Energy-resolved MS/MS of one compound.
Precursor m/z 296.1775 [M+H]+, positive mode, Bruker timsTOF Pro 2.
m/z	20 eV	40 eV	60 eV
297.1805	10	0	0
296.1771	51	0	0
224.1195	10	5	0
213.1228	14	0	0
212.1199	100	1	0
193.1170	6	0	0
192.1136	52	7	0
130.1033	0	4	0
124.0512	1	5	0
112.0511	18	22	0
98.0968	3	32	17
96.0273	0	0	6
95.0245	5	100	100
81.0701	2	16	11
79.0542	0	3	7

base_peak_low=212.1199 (C10H15FN3O+); base_peak_high=95.0245 (C4H3N2O+)
Deduce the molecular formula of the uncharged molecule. C15H22FN3O2
Compound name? rac-N-[(1R,2R)-2-fluorocyclohexyl]-1-(oxan-4-yl)-1H-pyrazole-5-carboxamide
SMILES: C1CCCC(NC(=O)c2ccnn2C2CCOCC2)C1F
